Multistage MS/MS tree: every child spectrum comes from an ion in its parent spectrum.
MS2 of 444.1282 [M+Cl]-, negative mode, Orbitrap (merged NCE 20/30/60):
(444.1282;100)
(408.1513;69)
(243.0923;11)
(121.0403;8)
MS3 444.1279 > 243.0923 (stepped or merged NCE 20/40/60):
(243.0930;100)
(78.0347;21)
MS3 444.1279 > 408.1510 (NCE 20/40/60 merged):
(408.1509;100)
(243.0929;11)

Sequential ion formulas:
C23H21ClF2N3O2- -(ClH)-> C23H20F2N3O2-
{"formula": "C23H21F2N3O2", "smiles": "Cc1cc(CNC(=O)c2cncc(C(=O)NCc3ccc(F)c(C)c3)c2)ccc1F"}
